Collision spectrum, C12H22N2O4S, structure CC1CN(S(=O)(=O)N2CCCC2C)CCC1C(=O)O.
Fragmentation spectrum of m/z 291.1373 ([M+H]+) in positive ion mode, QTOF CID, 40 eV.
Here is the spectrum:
69.070  251 = C5H9+; 70.065  323 = C4H8N+; 81.070  92 = C6H9+; 82.065  120 = C5H8N+; 84.081  514 = C5H10N+; 86.096  104 = C5H12N+; 96.081  570 = C6H10N+; 98.097  1000 = C6H12N+; 126.092  175 = C7H12NO+; 142.087  143 = C7H12NO2+; 148.043  348 = C5H10NO2S+; 178.054  729 = C6H12NO3S+
CCS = 158.2
